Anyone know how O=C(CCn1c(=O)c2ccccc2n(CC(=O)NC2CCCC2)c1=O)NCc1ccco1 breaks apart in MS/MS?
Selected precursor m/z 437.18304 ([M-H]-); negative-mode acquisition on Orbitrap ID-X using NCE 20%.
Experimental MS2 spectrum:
175.05044 211 C9H7N2O2-
193.06062 172
243.11244 144
286.11868 999 C15H16N3O3-
312.09807 159 C16H14N3O4-
326.11358 785 C17H16N3O4-
437.18227 478 C23H25N4O5-
